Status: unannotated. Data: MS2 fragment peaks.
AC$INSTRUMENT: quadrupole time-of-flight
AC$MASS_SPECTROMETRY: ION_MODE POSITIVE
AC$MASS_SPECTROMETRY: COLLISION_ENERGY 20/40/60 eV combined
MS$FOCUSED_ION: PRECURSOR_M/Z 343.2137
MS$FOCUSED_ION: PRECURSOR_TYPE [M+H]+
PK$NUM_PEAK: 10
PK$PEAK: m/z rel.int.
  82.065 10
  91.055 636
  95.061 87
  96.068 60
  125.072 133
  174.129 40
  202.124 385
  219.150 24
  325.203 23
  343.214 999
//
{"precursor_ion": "C19H27N4O2+", "fragments": "202.124 C13H16NO+, 125.072 C6H9N2O+, 96.068 C5H8N2+, 95.061 C5H7N2+, 91.055 C7H7+", "diagnostic_ions": "91.055 = benzyl/tropylium", "formula": "C19H26N4O2", "rdbe": "9", "smiles": "Cn1nccc1C(CO)NC(=O)C1CCN(Cc2ccccc2)CC1"}
